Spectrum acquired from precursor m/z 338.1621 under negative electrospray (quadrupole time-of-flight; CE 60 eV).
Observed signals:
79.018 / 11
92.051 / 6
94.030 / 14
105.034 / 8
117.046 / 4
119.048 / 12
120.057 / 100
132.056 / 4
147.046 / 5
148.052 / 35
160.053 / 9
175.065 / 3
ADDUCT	[M-H]-
FORMULA	C18H21N5O2
SMILES	CC(C)Nc1cccc(C(=O)NCCc2nnc(-c3ccco3)[nH]2)c1
